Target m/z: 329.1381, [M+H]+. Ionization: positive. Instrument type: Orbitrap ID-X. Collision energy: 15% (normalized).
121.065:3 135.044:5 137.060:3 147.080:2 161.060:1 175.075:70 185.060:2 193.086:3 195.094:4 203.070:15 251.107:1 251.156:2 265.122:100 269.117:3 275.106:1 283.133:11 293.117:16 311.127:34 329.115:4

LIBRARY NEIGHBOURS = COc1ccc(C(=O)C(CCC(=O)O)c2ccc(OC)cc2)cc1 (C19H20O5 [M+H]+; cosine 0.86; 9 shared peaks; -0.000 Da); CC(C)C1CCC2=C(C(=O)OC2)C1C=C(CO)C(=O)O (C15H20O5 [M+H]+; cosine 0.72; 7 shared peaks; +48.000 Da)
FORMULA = C19H20O5
FRAGMENTS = 311.127 C19H19O4+, 293.117 C19H17O3+, 283.133 C18H19O3+, 265.122 C18H17O2+, 203.070 C12H11O3+, 175.075 C11H11O2+, 135.044 C8H7O2+, 121.065 C8H9O+
NEUTRAL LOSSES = H2O (water) to 311.127, H4O2 (two waters) to 293.117, CH2O2 (formic acid (or H2O + CO)) to 283.133
CLASS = Phenylpropanoids and polyketides / Stilbenes
GROUPS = carboxylic acid; ketone; methoxy; benzene ring
SMILES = C(=O)(c1ccccc1OC)C(CCC(=O)O)c1ccccc1OC
